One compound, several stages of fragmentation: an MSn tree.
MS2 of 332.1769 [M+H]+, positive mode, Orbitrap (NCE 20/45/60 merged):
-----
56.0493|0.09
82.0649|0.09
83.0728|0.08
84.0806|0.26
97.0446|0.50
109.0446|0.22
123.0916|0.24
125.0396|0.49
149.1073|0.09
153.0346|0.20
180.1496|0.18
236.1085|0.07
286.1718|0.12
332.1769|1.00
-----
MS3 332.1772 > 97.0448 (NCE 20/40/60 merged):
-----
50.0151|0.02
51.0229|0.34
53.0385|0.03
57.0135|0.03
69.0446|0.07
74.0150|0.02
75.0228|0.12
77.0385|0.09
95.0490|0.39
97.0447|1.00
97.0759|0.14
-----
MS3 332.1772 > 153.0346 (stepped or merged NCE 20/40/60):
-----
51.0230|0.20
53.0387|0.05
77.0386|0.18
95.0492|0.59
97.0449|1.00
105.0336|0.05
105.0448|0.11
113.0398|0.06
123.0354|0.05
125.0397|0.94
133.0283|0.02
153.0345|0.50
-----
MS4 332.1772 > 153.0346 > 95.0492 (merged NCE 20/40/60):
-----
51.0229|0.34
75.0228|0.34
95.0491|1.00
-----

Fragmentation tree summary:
C18H23FN3O2+ -(C12H17N3O2)-> C6H6F+
C18H23FN3O2+ -(C10H17N3)-> C8H6FO2+
FORMULA: C18H22FN3O2
SMILES: CCn1cc(C2CCN(C(C(=O)O)c3ccccc3F)CC2)cn1
